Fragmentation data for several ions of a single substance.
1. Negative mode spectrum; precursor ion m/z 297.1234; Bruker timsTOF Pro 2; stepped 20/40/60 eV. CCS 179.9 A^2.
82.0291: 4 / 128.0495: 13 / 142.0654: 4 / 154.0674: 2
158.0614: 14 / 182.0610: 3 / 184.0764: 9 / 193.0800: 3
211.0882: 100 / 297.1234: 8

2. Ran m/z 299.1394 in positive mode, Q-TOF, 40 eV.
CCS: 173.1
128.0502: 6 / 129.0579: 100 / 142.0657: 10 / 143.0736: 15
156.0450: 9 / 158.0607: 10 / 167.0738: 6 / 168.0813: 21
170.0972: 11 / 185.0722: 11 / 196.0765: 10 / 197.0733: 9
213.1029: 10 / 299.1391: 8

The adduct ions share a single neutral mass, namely 298.1307 from 297.1234 as [M-H]-, 298.1321 from 299.1394 as [M+H]+.
formula: C17H18N2O3
fragments: from the [M+H]+ precursor, 213.1029 C13H13N2O+; 196.0765 C13H10NO+; 185.0722 C11H9N2O+; 158.0607 C10H8NO+; 129.0579 C9H7N+
name: 3-[N-cyclopropyl-1-(quinolin-6-yl)formamido]-2-methylpropanoic acid
smiles: CC(CN(C(=O)c1ccc2ncccc2c1)C1CC1)C(=O)O
